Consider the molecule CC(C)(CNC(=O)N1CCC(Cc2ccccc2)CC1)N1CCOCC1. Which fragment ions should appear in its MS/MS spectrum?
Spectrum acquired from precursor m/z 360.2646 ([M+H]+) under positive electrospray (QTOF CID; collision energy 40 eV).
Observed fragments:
msms <- data.frame(Mz = c(88.0761, 91.0546, 105.0706, 117.0706, 129.0704, 131.0863, 145.1016, 157.1022, 159.0808, 159.1175, 174.1287, 176.1444, 185.1295, 202.1234, 273.1974),
  ab = c(14, 60, 2, 29, 3, 7, 2, 11, 2, 12, 5, 16, 18, 100, 32),
  ann = c("C4H10NO+", "C7H7+", "C8H9+", "C9H9+", "C10H9+", "C10H11+", "C11H13+", "C12H13+", "C11H11O+", "C12H15+", "C12H16N+", "C12H18N+", "C9H17N2O2+", "C13H16NO+", "C17H25N2O+"))
Ion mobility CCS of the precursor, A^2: 193.6
